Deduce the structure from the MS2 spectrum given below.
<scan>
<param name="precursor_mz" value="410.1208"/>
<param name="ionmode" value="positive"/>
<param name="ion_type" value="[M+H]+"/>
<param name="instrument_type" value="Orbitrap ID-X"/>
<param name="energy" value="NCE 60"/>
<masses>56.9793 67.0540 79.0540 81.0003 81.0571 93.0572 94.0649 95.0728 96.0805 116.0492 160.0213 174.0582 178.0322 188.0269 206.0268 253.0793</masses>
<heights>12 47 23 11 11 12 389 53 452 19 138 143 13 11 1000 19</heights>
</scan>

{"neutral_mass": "409.1130", "precursor_ion": "C18H24N3O4S2+", "formula": "C18H23N3O4S2", "smiles": "COC1(CNC(=O)c2csc(-c3ccccc3)n2)CCN(S(C)(=O)=O)CC1"}
